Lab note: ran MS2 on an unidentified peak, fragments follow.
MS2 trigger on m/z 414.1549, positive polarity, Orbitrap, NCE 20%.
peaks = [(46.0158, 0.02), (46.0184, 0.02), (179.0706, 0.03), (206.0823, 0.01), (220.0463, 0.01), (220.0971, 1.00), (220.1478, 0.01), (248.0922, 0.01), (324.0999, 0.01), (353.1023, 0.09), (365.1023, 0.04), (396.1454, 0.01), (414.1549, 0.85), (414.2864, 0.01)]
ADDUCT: [M+H]+
FRAGMENTS: 365.1023 C21H17O6+; 353.1023 C20H17O6+; 220.0971 C12H14NO3+; 179.0706 C10H11O3+
FORMULA: C22H23NO7
CLASS: Alkaloids and derivatives > Phthalide isoquinolines
GROUPS: lactone; methoxy; tertiary amine; benzene ring
NAME: Gnoscopine
SMILES: COc1ccc2c(c1OC)C(=O)OC2C1c2c(cc3c(c2OC)OCO3)CCN1C
